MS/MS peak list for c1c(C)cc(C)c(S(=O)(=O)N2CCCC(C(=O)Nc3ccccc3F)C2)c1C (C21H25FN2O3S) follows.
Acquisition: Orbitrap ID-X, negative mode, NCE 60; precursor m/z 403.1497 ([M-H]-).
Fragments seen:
63.9619 44 O2S-
64.9697 16 HO2S-
90.0342 3 C6H4N-
108.0448 4 C6H6NO-
110.0406 100 C6H5FN-
118.0291 6 C7H4NO-
118.0781 3 C9H10-
119.0861 25 C9H11-
144.0813 7 C10H10N-
172.0761 64 C11H10NO-
182.0399 8
183.0478 32 C9H11O2S-
198.0585 11 C9H12NO2S-
201.1025 8 C12H13N2O-
224.0743 50 C11H14NO2S-
266.1208 10
